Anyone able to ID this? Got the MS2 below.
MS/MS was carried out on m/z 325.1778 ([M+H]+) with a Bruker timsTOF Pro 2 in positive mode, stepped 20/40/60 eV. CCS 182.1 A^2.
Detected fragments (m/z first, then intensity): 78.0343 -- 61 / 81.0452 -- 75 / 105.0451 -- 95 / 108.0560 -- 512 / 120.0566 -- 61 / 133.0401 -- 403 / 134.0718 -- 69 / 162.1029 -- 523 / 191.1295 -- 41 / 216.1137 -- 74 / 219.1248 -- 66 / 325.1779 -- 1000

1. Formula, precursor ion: C17H21N6O+
2. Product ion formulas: 162.1029 C9H12N3+; 133.0401 C7H5N2O+; 108.0560 C5H6N3+; 105.0451 C6H5N2+; 81.0452 C4H5N2+
3. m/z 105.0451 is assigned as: C6H5N2+
4. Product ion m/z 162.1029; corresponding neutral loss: C8H9N3O
5. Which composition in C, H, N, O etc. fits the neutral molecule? C17H20N6O
6. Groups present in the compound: amide; aniline nitrogen; nitrile; pyrrolidine
7. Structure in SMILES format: CN(CC1CCCN1c1cccnn1)C(=O)c1cc(C#N)cn1C
